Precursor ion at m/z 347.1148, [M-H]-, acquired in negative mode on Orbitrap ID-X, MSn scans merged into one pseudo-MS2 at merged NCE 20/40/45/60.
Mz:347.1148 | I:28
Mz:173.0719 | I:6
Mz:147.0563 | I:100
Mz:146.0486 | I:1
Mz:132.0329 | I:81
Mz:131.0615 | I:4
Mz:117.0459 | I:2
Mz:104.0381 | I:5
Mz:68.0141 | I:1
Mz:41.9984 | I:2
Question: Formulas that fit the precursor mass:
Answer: C19H16N4O3 (-0.5 ppm), C9H22F2N6O2S2 (+2.0 ppm), C14H25ClF3O2P (-3.5 ppm); 44 CHNOPSFCl formulas within 5 ppm
Question: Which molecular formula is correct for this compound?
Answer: C19H16N4O3
Question: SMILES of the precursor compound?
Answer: Cc1ccc(NC(=O)c2ccc3[nH]c(=O)n(C)c3c2)cc1-c1ncco1
